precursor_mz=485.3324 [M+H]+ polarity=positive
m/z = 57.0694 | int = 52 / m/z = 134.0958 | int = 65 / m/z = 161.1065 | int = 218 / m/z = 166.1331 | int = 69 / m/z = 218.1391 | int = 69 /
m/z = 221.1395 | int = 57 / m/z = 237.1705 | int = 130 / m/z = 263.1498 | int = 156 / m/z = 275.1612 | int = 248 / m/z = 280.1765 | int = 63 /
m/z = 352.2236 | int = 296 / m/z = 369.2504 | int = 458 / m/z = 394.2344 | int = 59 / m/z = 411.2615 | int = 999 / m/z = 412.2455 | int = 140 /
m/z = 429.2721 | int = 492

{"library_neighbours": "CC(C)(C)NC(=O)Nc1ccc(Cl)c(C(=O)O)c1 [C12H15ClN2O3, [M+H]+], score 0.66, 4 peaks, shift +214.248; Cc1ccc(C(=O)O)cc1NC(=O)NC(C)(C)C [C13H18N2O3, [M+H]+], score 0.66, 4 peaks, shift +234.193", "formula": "C25H40N8O2", "fragments": "429.2721 C21H33N8O2+; 412.2455 C21H30N7O2+; 411.2615 C21H31N8O+; 369.2504 C19H29N8+; 352.2236 C19H26N7+; 275.1612 C13H19N6O+; 237.1705 C12H21N4O+; 161.1065 C10H13N2+", "groups": "amide; lactam; secondary amine; pyrazole", "smiles": "CC(=O)NC1CC(NC(C)(C)C)CCC1N1CCC(Nc2ncnc3cc(C(C)(C)C)nn23)C1=O", "instrument": "Orbitrap ID-X", "collision_energy": "NCE 45%"}
